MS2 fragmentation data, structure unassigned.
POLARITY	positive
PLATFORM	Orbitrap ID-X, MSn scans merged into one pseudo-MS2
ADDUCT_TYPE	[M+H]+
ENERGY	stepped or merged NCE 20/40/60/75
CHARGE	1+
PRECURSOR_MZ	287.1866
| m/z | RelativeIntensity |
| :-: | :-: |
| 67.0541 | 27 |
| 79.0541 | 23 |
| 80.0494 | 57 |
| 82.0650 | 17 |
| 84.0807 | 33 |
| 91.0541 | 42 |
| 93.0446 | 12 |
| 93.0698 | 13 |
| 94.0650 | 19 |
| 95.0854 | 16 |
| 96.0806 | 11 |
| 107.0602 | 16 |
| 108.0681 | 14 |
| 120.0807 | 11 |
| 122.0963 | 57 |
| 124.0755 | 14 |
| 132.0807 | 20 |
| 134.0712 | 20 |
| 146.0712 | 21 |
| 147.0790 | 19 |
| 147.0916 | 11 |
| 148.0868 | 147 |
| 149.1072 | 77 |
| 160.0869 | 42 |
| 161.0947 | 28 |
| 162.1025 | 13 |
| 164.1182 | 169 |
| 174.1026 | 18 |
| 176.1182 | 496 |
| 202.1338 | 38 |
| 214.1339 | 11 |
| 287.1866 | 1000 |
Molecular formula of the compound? C16H22N4O
What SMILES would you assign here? O=C1CC2(CCN(c3ncnc4c3CCCCC4)C2)CN1
